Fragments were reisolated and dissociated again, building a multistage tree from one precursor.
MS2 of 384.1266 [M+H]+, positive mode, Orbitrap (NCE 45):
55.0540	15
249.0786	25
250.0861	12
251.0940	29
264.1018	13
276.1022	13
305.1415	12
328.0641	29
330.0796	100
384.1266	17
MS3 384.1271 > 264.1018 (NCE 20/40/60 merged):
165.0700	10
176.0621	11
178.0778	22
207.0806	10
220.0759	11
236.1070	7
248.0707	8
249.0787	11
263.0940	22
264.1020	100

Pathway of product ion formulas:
C21H22NO4S+ -(C4H8O2S)-> C17H14NO2+
formula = C21H21NO4S
smiles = Cn1cc(-c2cc(S(C)(=O)=O)ccc2OCC2CC2)c2ccccc2c1=O
name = Trotabresib
